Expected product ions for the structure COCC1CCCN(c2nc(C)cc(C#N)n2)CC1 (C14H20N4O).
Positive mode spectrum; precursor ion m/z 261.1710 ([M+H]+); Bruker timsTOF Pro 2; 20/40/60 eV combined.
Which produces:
strong (>30%): 161.0830 229.1453
medium (5-30%): 91.0300 105.0456 118.0408 147.0674 173.0831 187.0985 261.1714
weak (<5%): 93.0454 95.0865 120.0567 134.0721 135.0676 201.1143
CCS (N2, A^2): 162.8
